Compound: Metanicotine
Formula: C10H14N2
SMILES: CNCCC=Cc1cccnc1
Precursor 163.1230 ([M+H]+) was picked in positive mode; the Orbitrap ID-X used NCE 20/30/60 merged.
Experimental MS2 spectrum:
Peak m/z	rel. int.	Ion
44.0494	0.14	C2H6N+
65.0384	0.04	C5H5+
80.0492	0.05	C5H6N+
84.0805	0.10	C5H10N+
90.0462	0.06
92.0493	0.09
93.0572	0.04
103.0541	0.09	C8H7+
106.0649	0.28	C7H8N+
115.0541	0.05	C9H7+
117.0572	0.87	C8H7N+
118.0650	0.09	C8H8N+
120.0806	0.41	C8H10N+
130.0650	0.85	C9H8N+
132.0807	1.00	C9H10N+
163.1231	0.24	C10H15N2+
